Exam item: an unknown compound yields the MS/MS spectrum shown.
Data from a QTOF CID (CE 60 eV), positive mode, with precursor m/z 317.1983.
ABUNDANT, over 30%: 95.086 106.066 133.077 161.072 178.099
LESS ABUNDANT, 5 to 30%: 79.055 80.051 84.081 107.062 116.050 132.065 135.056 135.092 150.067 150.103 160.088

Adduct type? [M+H]+. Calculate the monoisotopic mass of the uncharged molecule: 316.1899. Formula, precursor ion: C17H25N4O2+. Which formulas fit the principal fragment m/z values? 178.099 C9H12N3O+; 161.072 C9H9N2O+; 133.077 C8H9N2+; 106.066 C7H8N+; 95.086 C7H11+. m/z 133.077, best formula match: C8H9N2+. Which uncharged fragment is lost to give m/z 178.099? C8H13NO. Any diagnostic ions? 84.081 = tetrahydropyridinium (piperidine type). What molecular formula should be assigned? C17H24N4O2. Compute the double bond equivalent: 8. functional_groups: amide, piperidine, pyrazole. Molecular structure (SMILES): NC(=O)c1cn[nH]c1C1CCCCN1C(=O)CC1=CCCCC1.
